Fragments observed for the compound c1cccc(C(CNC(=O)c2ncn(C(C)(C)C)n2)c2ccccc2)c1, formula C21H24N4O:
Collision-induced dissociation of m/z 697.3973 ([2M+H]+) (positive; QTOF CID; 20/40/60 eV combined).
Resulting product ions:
113.0469 (9, C3H5N4O+), 181.1021 (35, C14H13+), 215.0934 (7, C11H11N4O+), 293.1407 (96, C17H17N4O+), 349.2032 (100, C21H25N4O+)
